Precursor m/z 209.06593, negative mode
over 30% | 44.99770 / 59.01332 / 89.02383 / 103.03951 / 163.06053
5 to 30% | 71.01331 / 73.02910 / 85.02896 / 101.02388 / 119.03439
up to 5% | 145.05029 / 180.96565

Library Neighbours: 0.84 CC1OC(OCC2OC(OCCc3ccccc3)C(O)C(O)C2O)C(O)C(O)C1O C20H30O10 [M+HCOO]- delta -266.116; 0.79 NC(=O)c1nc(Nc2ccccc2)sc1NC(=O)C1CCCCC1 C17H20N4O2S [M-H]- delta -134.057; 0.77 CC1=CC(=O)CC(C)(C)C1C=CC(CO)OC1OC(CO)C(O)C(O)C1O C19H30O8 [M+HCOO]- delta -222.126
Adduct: [M+HCOO]-
Formula: C6H12O5
Precursor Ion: C7H13O7-
Fragments: 163.06053 C6H11O5-; 103.03951 C4H7O3-; 89.02383 C3H5O3-; 59.01332 C2H3O2-; 44.99770 CHO2-
Neutral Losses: CH2O2 (formic acid from the adduct) to 163.06053
Class: Organic oxygen compounds > Organooxygen compounds > Carbohydrates and carbohydrate conjugates
Smiles: CC1OC(O)C(O)C(O)C1O
Name: alpha-L-Rhamnose
Instrument: Orbitrap ID-X
Collision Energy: 15% (normalized)
